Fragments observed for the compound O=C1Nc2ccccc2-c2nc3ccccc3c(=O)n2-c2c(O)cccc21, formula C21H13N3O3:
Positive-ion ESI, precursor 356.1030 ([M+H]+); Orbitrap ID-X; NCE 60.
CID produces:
209.0709 (100) (C13H9N2O+), 237.0657 (88) (C14H9N2O2+), 181.0758 (51), 255.0763 (49), 146.0234 (48), 182.0600 (21) (C12H8NO+), 287.0818 (19), 210.0548 (16) (C13H8NO2+), 120.0440 (15) (C7H6NO+), 154.0647 (15), 338.0925 (15) (C21H12N3O2+), 90.0334 (14) (C6H4N+)
